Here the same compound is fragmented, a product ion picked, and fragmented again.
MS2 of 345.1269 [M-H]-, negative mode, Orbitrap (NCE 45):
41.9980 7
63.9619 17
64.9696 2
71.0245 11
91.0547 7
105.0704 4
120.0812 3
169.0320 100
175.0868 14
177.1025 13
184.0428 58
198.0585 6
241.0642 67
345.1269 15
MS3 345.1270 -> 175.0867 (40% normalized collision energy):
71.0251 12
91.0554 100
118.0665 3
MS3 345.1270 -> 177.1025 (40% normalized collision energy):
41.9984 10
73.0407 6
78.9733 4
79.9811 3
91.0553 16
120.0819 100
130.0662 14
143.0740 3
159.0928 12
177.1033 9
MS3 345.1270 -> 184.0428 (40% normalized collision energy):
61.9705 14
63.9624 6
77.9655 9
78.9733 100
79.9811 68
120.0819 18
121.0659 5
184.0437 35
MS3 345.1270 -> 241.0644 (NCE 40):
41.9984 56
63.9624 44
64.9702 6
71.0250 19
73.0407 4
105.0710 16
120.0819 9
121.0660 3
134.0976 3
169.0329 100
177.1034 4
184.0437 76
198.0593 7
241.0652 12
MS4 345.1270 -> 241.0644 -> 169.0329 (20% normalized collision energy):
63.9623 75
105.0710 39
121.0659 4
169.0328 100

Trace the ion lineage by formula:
C18H21N2O3S- -(C8H10O2S)-> C10H11N2O-
C18H21N2O3S- -(C8H8O2S)-> C10H13N2O-
C18H21N2O3S- -(C10H11NO)-> C8H10NO2S-
C18H21N2O3S- -(C8H8)-> C10H13N2O3S- -(C2H4N2O)-> C8H9O2S-
1. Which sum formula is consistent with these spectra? C18H22N2O3S
2. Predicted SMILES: Cc1ccc(C)c(S(=O)(=O)NCC(=O)NCCc2ccccc2)c1
